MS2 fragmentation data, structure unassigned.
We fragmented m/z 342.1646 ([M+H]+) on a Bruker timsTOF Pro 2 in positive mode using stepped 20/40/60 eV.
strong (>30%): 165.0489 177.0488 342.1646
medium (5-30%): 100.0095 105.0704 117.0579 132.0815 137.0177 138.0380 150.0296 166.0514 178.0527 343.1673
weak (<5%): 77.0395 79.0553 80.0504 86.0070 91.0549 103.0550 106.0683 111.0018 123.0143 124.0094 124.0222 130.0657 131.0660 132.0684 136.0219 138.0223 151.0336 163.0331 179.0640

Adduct [M+H]+ -> M = 342.1646 - 1.0073 = 341.1573 Da
With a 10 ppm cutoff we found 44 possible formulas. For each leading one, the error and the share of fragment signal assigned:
C16H24FN3O2S 0.0 ppm, 85%
C19H23N3OS +3.3 ppm, 87%
C16H27N3OS2 -6.5 ppm, 84%
C12H20FN9S +7.9 ppm, 87%
Fragment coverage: C19H23N3OS equals C12H20FN9S. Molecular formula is C19H23N3OS (+3.3 ppm, RDBE 10).
Proposed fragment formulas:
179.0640 C9H11N2S+, loss of C10H13NO
177.0488 C9H9N2S+, loss of C10H15NO
165.0489 C8H9N2S+, loss of C11H15NO
137.0177 C6H5N2S+, loss of C13H19NO
132.0815 C9H10N+, loss of C10H14N2OS
117.0579 C8H7N+, loss of C11H17N2OS
105.0704 C8H9+, loss of C11H15N3OS
Interpreted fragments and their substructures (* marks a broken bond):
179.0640 *Cc1c(C2CC2)nc2sccn12
177.0488 *Cc1c(C2CC2)nc2sccn12
165.0489 *c1c(C2CC2)nc2sccn12
137.0177 *Cc1c(*)nc2sccn12
Verdict: CCOC(CNCc1c(C2CC2)nc2sccn12)c1ccccc1 (formula C19H23N3OS).
